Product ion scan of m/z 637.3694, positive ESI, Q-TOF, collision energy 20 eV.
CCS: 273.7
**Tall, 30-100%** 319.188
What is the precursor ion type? [2M+H]+
Proposed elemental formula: C15H22N6O2
Determine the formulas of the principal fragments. 319.188 C15H23N6O2+
What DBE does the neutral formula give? 8
